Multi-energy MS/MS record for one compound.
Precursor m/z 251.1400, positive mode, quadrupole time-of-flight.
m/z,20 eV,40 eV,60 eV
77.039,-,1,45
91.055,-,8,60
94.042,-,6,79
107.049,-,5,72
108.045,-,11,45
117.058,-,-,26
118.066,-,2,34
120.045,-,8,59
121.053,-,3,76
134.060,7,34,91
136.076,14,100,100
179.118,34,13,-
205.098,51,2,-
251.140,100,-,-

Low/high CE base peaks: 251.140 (C13H19N2O3+) / 136.076 (C8H10NO+).
1. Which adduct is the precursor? [M+H]+
2. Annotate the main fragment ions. 205.098 C11H13N2O2+; 179.118 C10H15N2O+; 136.076 C8H10NO+; 134.060 C8H8NO+; 121.053 C7H7NO+; 120.045 C7H6NO+; 118.066 C8H8N+; 117.058 C8H7N+
3. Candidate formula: C13H18N2O3
4. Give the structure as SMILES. CCOC(=O)N1CCN(c2ccc(O)cc2)CC1
5. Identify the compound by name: ethyl 4-(4-hydroxyphenyl)piperazine-1-carboxylate
